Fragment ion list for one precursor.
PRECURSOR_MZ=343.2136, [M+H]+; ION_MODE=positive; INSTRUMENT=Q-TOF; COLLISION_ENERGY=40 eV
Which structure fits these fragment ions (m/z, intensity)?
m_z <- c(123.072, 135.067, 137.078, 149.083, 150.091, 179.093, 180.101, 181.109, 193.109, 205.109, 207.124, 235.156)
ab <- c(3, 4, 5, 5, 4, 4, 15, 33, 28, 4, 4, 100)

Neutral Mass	342.2056
Precursor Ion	C19H27N4O2+
Fragments	235.156 C12H19N4O+; 193.109 C9H13N4O+; 181.109 C8H13N4O+
Formula	C19H26N4O2
Rdbe	9
Groups	aniline nitrogen, benzene ring, morpholine, pyrimidine
Smiles	CCC(CNc1cc(N2CCOCC2)ncn1)Oc1cccc(C)c1
Name	N-[2-(3-methylphenoxy)butyl]-6-(morpholin-4-yl)pyrimidin-4-amine
